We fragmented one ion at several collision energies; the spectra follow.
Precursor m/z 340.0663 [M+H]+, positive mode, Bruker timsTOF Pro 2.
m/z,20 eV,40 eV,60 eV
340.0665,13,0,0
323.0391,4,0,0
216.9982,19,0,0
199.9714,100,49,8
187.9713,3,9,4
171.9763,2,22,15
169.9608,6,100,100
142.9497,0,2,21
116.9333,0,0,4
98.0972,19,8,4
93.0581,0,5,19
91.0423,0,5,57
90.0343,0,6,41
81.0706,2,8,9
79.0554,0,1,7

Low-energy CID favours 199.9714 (C7H7BrNO+), whereas high-energy CID favours 169.9608 (C6H5BrN+).
Q: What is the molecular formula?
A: C14H18BrN3O2
Q: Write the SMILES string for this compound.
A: COc1ncc(Br)cc1CNC(=O)NCC1=CCCC1
Q: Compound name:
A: 1-[(5-bromo-2-methoxypyridin-3-yl)methyl]-3-[(cyclopent-1-en-1-yl)methyl]urea
